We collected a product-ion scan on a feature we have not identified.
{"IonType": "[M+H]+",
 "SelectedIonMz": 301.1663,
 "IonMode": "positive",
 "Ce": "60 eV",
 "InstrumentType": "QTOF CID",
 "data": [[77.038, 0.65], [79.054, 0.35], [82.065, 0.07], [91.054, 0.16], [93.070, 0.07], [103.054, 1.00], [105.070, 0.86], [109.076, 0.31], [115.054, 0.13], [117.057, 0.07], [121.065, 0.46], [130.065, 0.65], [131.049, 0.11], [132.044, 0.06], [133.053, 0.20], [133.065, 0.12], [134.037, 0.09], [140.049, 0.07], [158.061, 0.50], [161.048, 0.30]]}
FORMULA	C16H20N4O2
RDBE	9
NAME	7-hydroxy-N-[2-(1-methyl-1H-pyrazol-4-yl)ethyl]-1,2,3,4-tetrahydroisoquinoline-2-carboxamide
SMILES	n1(C)cc(CCNC(=O)N2CCc3ccc(O)cc3C2)cn1
